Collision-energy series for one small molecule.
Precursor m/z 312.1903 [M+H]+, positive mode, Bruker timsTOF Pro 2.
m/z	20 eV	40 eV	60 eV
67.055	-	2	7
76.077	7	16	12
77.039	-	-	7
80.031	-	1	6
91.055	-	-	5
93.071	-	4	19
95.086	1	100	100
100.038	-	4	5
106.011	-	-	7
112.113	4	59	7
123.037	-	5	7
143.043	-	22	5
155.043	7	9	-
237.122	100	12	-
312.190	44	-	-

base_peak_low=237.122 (C10H16F3N2O+); base_peak_high=95.086 (C7H11+)
- Which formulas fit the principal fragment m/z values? 237.122 C10H16F3N2O+, 143.043 C3H6F3N2O+, 112.113 C7H14N+, 95.086 C7H11+, 76.077 C3H10NO+
- What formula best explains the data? C13H24F3N3O2
- Structure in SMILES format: CN(CCO)C1(CNC(=O)NCC(F)(F)F)CCCCC1
- Assigned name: 1-({1-[(2-hydroxyethyl)(methyl)amino]cyclohexyl}methyl)-3-(2,2,2-trifluoroethyl)urea
